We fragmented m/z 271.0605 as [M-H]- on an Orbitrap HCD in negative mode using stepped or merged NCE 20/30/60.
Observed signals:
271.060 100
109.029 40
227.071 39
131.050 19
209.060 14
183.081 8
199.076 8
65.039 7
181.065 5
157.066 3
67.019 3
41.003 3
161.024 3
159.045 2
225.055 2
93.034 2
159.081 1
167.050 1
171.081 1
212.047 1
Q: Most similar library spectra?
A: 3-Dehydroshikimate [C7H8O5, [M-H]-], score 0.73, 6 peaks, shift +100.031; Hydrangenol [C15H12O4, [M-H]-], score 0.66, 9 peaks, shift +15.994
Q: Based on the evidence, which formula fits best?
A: C15H12O5
Q: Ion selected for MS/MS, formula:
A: C15H11O5-
Q: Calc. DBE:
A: 10
Q: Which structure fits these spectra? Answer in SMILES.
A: Cc1cc(O)c2c(c1)C(=O)OC2c1c(O)cccc1O
Q: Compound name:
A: 3-(2,6-dihydroxyphenyl)-4-hydroxy-6-methyl-3H-2-benzofuran-1-one
